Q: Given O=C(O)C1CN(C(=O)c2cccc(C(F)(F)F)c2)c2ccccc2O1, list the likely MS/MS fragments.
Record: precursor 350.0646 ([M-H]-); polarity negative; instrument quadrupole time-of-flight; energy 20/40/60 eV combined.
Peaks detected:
**over 30%** 145.0273 [C7H4F3-] 187.0376 [C9H6F3O-] 306.0747 [C16H11F3NO2-]
**5 to 30%** 134.0251 [C7H4NO2-] 280.0583 [C17H8F2NO-] 350.0655 [C17H11F3NO4-]
**up to 5%** 118.0293 [C7H4NO-] 189.0171
